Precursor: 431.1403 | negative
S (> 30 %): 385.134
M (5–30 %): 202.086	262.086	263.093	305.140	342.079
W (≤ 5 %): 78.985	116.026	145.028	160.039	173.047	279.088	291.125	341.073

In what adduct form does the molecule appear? [M+HCOO]-. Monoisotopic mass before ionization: 386.1413. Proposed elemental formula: C19H22N4O3S. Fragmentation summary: 385.134 C19H21N4O3S-, 305.140 C18H17N4O-, 78.985 CH3O2S-. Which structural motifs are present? sulfone; benzene ring; pyridine. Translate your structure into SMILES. CC(C)c1noc(-c2ccnc(NCc3cccc(CS(C)(=O)=O)c3)c2)n1. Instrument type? Bruker timsTOF Pro 2. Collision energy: stepped 20/40/60 eV. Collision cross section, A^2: 220.1.
